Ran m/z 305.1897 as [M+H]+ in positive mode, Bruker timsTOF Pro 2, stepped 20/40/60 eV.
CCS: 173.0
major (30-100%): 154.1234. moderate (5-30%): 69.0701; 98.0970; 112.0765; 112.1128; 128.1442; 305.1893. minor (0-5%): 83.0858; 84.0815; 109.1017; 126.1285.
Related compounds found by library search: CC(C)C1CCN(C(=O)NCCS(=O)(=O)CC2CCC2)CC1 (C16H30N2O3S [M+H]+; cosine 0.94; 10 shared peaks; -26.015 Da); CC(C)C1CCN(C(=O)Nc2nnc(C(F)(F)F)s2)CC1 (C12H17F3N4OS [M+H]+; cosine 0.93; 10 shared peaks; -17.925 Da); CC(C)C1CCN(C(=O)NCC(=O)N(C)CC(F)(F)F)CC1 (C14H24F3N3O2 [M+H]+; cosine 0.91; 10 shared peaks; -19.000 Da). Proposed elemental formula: C14H28N2O3S. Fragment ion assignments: 154.1234 C9H16NO+; 128.1442 C8H18N+; 112.1128 C7H14N+; 112.0765 C6H10NO+; 98.0970 C6H12N+; 83.0858 C6H11+; 69.0701 C5H9+. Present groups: sulfone; urea; piperidine. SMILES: CCS(=O)(=O)CC(C)NC(=O)N1CCC(C(C)C)CC1.
